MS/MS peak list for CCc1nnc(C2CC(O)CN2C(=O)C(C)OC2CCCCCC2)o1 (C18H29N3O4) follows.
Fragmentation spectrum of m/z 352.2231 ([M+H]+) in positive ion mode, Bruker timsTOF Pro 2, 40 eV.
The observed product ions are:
68.051  4 C4H6N+
86.061  100 C4H8NO+
97.102  4 C7H13+
99.056  10 C4H7N2O+
111.057  4 C5H7N2O+
158.082  10 C7H12NO3+
184.109  3 C8H14N3O2+
238.119  4 C11H16N3O3+
CCS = 186.5
